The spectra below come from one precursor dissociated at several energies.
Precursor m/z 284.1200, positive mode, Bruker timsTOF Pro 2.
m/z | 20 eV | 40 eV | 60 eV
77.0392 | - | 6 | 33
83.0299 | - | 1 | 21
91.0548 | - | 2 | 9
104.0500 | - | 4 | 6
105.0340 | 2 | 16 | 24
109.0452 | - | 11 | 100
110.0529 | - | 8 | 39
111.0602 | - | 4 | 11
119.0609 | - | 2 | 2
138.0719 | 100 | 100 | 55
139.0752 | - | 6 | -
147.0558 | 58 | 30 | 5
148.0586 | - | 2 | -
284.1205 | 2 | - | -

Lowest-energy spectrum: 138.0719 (C8H9FN+) on top. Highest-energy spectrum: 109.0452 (C7H6F+) on top.
- Ion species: [M+H]+
- Suggest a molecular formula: C16H14FN3O
- Compound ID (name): 3-fluoro-4-methyl-N-[(5-phenyl-1,3,4-oxadiazol-2-yl)methyl]aniline
- Connectivity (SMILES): Cc1ccc(NCc2nnc(-c3ccccc3)o2)cc1F
